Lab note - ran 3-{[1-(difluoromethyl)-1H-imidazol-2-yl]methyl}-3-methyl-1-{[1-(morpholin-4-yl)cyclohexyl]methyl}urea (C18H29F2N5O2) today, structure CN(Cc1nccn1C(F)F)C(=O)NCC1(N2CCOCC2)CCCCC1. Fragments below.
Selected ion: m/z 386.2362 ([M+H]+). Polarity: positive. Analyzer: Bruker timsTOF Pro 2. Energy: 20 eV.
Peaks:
{"masses": [225.1603,386.2365,162.0844,299.1687,119.0423,88.0762], "heights": [100,62,19,14,3,2], "ion": ["C12H21N2O2+","C18H30F2N5O2+","C6H10F2N3+","C14H21F2N4O+","C4H5F2N2+","C4H10NO+"]}
Collision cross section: 185.4
